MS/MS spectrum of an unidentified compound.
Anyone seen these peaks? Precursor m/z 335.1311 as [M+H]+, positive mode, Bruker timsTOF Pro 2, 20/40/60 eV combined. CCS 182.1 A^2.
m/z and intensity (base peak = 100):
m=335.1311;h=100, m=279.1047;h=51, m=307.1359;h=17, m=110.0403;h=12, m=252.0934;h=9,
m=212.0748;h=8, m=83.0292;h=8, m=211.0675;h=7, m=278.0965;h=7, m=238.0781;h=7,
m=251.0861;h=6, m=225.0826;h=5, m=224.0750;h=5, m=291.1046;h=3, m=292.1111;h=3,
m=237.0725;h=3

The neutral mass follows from [M+H]+ as 335.1311 - 1.0073 = 334.1238 Da.
Of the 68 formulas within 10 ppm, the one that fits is C19H15FN4O (+2.5 ppm, RDBE 14).
Going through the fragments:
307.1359 C18H16FN4+, loss of carbon monoxide (CO)
279.1047 C16H12FN4+, loss of C3H4O
225.0826 C14H10FN2+, loss of C5H6N2O
212.0748 C13H9FN2+, loss of C6H7N2O
211.0675 C13H8FN2+, loss of C6H8N2O
Likely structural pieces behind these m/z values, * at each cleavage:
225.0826 *Cn1c(-c2ccc(*)cc2)nc2ccc(F)cc21
212.0748 *c1ccc(-c2nc3ccc(F)cc3n2*)cc1
211.0675 *c1ccc(-c2nc3ccc(F)cc3n2*)cc1
Answer: C19H15FN4O, c1(Oc2ccc(-c3nc4ccc(F)cc4n3CC)cc2)cnccn1
